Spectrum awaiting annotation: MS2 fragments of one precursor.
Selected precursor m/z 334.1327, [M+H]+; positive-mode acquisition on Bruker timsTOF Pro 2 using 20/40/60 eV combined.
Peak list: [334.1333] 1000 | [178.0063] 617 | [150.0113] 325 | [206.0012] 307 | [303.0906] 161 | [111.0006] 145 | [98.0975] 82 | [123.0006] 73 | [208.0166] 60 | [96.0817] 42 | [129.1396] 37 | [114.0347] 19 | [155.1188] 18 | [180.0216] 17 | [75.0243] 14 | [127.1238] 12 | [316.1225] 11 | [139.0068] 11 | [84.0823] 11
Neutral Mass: 333.1244
Precursor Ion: C17H21ClN3O2+
Fragments: 303.0906 C16H16ClN2O2+, 206.0012 C10H5ClNO2+, 178.0063 C9H5ClNO+, 150.0113 C8H5ClN+, 111.0006 C6H4Cl+
Neutral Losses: CH5N (methylamine) to 303.0906
Formula: C17H20ClN3O2
Rdbe: 9
Groups: amide; secondary amine; benzene ring; piperidine; aryl chloride
Smiles: CNCC1CCCN(C(=O)c2conc2-c2ccc(Cl)cc2)C1
